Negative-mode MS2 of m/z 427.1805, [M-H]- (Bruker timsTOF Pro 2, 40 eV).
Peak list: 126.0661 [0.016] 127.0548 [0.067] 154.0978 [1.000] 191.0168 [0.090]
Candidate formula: C22H28N4O3S. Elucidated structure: CCN(CC)Cc1nc(C2(NS(=O)(=O)c3cccc4ccccc34)CCCC2)no1.
